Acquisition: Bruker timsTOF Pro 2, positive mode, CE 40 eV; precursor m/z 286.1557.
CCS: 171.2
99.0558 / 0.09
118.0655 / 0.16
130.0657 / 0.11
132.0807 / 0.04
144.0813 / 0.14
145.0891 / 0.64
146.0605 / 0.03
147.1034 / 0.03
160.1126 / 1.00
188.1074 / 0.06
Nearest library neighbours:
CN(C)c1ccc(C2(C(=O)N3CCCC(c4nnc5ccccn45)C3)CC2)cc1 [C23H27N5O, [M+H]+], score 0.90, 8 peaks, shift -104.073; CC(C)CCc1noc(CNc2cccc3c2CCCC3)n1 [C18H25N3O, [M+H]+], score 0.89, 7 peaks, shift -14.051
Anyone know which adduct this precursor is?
[M+H]+
What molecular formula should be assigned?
C16H19N3O2
Deduce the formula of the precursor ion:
C16H20N3O2+
Key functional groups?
amide; aniline nitrogen; benzene ring
Give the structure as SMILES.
Cc1cc(NC(=O)CNc2cccc3c2CCCC3)no1
